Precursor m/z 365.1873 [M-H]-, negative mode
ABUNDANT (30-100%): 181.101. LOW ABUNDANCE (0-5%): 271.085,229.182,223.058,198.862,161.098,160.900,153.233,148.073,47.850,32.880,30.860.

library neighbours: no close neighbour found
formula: C22H26N2O3
precursor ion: C22H25N2O3-
smiles: Cc1ccc(C(NC(=O)C(NC(=O)C2CC2)C(C)O)c2ccccc2)cc1
instrument: Bruker timsTOF Pro 2
collision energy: 60 eV
ccs: 213.2
